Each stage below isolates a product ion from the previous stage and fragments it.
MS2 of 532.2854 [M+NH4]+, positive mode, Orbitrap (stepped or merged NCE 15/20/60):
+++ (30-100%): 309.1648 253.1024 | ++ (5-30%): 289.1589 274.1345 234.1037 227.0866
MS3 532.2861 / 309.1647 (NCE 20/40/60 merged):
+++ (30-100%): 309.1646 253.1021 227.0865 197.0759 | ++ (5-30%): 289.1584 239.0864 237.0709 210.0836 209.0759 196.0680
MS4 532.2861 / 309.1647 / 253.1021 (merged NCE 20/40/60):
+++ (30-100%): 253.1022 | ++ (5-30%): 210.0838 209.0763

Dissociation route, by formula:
C33H39FNO4+, minus C12H17NO3 gives C21H22FO+, minus C4H8 gives C17H14FO+
Provide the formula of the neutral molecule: C33H35FO4
Structure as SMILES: COc1ccc(F)c(-c2ccc(COc3cccc(C(CC(=O)O)C4CC4)c3)cc2C2=CCCC2(C)C)c1
